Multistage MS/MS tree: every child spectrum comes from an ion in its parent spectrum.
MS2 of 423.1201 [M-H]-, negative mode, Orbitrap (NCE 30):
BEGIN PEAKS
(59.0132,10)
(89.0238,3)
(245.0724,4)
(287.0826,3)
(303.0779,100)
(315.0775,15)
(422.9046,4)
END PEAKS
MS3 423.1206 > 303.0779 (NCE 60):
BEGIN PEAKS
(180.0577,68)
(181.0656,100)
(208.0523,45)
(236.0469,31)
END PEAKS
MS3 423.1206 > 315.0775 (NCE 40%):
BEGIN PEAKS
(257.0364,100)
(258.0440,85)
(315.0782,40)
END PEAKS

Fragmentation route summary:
C21H24ClO7- -(C4H8O4)-> C17H16ClO3-
C21H24ClO7- -(C3H8O4)-> C18H16ClO3-
1. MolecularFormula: C21H25ClO7
2. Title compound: Dapagliflozin impurity
3. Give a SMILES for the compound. CCOc1ccc(Cc2cc(C3(O)OC(CO)C(O)C(O)C3O)ccc2Cl)cc1
